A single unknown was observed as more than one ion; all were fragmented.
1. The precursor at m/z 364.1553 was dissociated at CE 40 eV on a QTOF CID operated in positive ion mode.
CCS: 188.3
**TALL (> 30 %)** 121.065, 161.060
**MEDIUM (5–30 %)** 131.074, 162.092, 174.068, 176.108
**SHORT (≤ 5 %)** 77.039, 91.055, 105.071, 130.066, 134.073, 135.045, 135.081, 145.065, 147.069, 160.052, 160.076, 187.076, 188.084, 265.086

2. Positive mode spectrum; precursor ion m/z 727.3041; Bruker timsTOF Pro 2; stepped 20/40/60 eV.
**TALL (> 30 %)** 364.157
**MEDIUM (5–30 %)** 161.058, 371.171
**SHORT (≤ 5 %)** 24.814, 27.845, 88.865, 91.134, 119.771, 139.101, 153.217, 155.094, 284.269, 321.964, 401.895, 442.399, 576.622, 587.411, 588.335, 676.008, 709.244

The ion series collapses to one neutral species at 363.1480 from 364.1553 as [M+H]+; 363.1484 from 727.3041 as [2M+H]+.
{"formula": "C22H21NO4", "fragments": "from the [2M+H]+ precursor, 364.157 C22H22NO4+; 161.058 C10H9O2+", "smiles": "COc1ccc(CN(C(=O)c2cc(=O)c3cc(C)ccc3o2)C2CC2)cc1"}
